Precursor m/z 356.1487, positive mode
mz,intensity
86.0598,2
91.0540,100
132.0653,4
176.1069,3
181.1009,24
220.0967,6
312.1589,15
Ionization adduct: [M+H]+. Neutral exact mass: 355.1420. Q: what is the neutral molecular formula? C20H21NO5. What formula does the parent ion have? C20H22NO5+. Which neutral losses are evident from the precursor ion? CO2 (carbon dioxide) to 312.1589. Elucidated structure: O=C(OCc1ccccc1)C1CC(O)CN1C(=O)OCc1ccccc1. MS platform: Orbitrap ID-X. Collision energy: NCE 20.
